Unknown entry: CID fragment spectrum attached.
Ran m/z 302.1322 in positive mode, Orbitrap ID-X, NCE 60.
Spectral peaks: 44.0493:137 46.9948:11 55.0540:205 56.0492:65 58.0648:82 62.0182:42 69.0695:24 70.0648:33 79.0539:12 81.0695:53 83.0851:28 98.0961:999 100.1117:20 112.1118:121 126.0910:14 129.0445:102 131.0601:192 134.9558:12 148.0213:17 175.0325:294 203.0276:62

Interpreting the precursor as [M+H]+ gives M = 302.1322 - 1.0073, i.e. 301.1249 Da.
Considering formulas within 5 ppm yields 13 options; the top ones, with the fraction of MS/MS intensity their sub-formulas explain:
C10H18F3N3O4 -0.1 ppm, 85%
C16H19N3OS +0.1 ppm, 100%
C11H14F3N7 -4.5 ppm, 85%
No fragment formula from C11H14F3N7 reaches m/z 175.0325, yet C16H19N3OS explains it as C9H7N2S+.
Top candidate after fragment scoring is C16H19N3OS at +0.1 ppm with RDBE 9.
Product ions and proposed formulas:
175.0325 C9H7N2S+, loss of C7H13NO
131.0601 C8H7N2+, loss of C8H13NOS
98.0961 C6H12N+, loss of C10H8N2OS
55.0540 C4H7+, loss of C12H13N3OS
44.0493 C2H6N+, loss of C14H14N2OS
Structural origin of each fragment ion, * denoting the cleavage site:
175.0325 *CSc1ncnc2ccccc12
131.0601 *c1ncnc2ccccc12
98.0961 *N1CCCCCC1
Solution: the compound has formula C16H19N3OS and SMILES O=C(CSc1ncnc2ccccc12)N1CCCCCC1.
